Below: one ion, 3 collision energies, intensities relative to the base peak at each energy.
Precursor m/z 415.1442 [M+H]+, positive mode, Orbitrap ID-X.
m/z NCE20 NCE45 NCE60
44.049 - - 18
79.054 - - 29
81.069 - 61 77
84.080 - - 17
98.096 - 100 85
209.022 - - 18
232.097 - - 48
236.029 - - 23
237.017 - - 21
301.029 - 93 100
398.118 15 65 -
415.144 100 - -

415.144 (C17H21F6N2O3+) rules the low-energy spectrum, and 301.029 (C11H7F6O3+) rules the high-energy one.
{"fragments": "398.118 C17H18F6NO3+; 301.029 C11H7F6O3+; 232.097 C13H14NO3+; 98.096 C6H12N+; 84.080 C5H10N+; 81.069 C6H9+; 79.054 C6H7+; 44.049 C2H6N+", "formula": "C17H20F6N2O3", "class": "Benzoic acids and derivatives", "smiles": "O=C(NCC1CCCCN1)c1cc(OCC(F)(F)F)ccc1OCC(F)(F)F", "name": "flecainide"}
